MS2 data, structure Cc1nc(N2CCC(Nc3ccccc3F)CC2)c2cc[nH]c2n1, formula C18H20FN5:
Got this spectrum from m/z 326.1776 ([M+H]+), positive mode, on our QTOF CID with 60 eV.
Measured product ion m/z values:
[
	161.0829: 100
	121.0639: 59
	133.0637: 56
	120.0560: 47
	132.0566: 43
	187.0990: 42
	215.1299: 30
	93.0450: 29
	147.0799: 18
	160.0874: 18
	175.0990: 16
]
